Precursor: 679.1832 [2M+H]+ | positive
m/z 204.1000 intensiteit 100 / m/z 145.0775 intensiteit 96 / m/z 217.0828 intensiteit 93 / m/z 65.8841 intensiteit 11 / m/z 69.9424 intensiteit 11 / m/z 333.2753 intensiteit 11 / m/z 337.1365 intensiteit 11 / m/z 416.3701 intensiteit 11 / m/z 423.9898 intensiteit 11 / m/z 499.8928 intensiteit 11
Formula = C14H17N3O5S
Fragments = 145.0775 C9H9N2+
Rdbe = 8
Smiles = COCCS(=O)(=O)Nc1ccc(-c2nn(C)cc2C(=O)O)cc1
Instrument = Bruker timsTOF Pro 2
Collision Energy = 60 eV
Ccs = 239.9
